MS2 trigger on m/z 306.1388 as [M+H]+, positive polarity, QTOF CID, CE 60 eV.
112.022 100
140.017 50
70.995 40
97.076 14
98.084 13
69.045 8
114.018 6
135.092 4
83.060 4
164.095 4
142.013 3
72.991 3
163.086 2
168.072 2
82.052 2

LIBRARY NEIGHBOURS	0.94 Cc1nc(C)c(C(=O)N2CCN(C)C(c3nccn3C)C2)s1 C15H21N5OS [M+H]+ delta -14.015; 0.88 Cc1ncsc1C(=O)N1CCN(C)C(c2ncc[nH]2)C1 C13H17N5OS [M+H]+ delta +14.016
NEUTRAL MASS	305.1310
CANDIDATE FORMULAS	C14H19N5OS (+1.6 ppm), C16H20ClN3O (+6.7 ppm), C14H16FN5O2 (+8.9 ppm); 27 CHNOPSFCl formulas within 10 ppm
FORMULA	C14H19N5OS
FRAGMENTS	140.017 C6H6NOS+, 112.022 C5H6NS+, 97.076 C5H9N2+
SMILES	Cc1nc(C)c(C(=O)N2CCN(C)C(c3ncc[nH]3)C2)s1
